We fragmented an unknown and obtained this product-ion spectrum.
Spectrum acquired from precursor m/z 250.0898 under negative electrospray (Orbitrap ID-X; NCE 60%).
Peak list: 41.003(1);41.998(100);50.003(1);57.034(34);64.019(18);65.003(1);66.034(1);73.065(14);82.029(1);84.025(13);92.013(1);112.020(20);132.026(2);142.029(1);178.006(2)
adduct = [M-H]-
formula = C10H15F2NO4
smiles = CC(C)(C)OC(=O)NCC1C(C(=O)O)C1(F)F
